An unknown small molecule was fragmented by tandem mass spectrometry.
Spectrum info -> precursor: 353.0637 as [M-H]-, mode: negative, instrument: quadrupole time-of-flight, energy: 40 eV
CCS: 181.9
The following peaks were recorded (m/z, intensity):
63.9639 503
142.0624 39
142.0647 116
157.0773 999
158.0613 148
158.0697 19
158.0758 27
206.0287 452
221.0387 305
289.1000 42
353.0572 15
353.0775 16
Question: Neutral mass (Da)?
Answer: 354.0708
Question: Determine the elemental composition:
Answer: C15H18N2O4S2
Question: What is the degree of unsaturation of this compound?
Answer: 8
Question: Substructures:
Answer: sulfonamide; benzene ring; pyridine
Question: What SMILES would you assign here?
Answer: Cc1cnc2c(S(=O)(=O)NCC3CCS(=O)(=O)C3)cccc2c1
